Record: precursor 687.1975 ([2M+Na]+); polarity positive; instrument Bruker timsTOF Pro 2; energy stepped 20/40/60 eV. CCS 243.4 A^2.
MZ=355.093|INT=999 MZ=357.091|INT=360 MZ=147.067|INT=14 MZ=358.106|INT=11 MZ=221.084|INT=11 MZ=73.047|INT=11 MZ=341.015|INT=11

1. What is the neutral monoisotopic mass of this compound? 332.1040
2. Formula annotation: C16H17ClN4O2
3. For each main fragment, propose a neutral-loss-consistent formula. 355.093 C16H17ClN4NaO2+
4. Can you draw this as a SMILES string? C1(CC(=O)Nc2ccn(-c3ccc(Cl)cc3)n2)CCCC(=O)N1
